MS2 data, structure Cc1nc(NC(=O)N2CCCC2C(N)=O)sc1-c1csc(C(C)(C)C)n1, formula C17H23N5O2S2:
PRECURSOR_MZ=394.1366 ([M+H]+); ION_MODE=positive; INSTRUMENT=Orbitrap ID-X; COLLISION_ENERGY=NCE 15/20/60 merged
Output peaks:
peak_mz    norm. int. ion
70.065     0.550      C4H8N+
115.086    1.000      C5H11N2O+
178.069    0.024
265.034    0.056
280.058    0.198      C12H14N3OS2+
394.137    0.023      C17H24N5O2S2+
